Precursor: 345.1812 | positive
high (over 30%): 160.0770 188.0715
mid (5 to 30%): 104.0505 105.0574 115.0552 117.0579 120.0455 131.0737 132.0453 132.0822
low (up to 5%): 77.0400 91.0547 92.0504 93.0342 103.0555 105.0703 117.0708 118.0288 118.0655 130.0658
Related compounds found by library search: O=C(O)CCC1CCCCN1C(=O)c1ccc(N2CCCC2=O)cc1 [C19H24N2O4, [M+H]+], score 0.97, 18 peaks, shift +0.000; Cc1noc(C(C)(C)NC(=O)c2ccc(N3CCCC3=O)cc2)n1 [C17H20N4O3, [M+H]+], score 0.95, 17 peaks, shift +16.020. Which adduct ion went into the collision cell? [M+H]+. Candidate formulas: C19H24N2O4 (+0.9 ppm), C9H22F2N8O4 (+2.1 ppm), C22H23F3 (-3.7 ppm), C13H25N6O3P (+3.9 ppm); 51 CHNOPSFCl formulas within 10 ppm. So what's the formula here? C19H24N2O4. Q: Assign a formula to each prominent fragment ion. 188.0715 C11H10NO2+, 160.0770 C10H10NO+, 132.0822 C9H10N+, 132.0453 C8H6NO+, 120.0455 C7H6NO+, 117.0579 C8H7N+, 115.0552 C9H7+, 104.0505 C7H6N+. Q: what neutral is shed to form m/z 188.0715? C8H15NO2. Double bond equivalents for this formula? 9. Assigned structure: O=C(O)CCC1CCCN(C(=O)c2ccc(N3CCCC3=O)cc2)C1. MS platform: Bruker timsTOF Pro 2. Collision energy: 60 eV. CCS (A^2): 186.4.
